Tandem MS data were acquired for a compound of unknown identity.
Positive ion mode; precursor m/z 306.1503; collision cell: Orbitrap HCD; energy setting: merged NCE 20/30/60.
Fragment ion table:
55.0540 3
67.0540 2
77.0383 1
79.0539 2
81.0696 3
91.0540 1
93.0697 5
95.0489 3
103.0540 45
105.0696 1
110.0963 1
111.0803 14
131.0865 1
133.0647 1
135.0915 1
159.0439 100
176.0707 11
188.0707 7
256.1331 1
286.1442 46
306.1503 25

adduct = [M+H]+
formula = C17H20FNO3
groups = amide; benzene ring; furan
smiles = Cc1cccc2oc(C(=O)NCC3(CF)CCOCC3)cc12
